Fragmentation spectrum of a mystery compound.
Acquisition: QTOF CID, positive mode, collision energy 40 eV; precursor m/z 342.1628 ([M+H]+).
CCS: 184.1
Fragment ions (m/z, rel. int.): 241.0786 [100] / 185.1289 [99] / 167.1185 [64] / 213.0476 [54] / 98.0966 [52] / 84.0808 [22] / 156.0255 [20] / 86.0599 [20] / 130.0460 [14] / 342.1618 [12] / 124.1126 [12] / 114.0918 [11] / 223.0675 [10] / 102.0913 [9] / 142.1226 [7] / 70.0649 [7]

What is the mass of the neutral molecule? 341.1551. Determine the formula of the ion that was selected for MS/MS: C16H22F2N3O3+. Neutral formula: C16H21F2N3O3. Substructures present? amide, alcohol, tertiary amine, benzene ring, piperidine, aryl fluoride. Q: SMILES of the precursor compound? O=C(NCCCN1CCC(O)CC1)C(=O)Nc1ccc(F)c(F)c1.
